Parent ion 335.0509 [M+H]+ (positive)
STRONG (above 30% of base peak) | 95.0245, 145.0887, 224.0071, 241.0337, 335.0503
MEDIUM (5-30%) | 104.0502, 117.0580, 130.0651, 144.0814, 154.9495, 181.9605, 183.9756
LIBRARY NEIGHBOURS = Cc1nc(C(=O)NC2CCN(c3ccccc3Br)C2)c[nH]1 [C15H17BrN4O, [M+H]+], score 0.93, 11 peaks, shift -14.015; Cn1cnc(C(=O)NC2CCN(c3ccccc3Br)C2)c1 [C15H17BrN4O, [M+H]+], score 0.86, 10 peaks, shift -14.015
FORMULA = C14H15BrN4O
GROUPS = amide; aniline nitrogen; benzene ring; pyrrolidine; pyrazole; aryl bromide
SMILES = c1(Br)ccccc1N1CCC(NC(=O)c2cn[nH]c2)C1
INSTRUMENT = Bruker timsTOF Pro 2
COLLISION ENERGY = 20/40/60 eV combined
CCS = 166.9
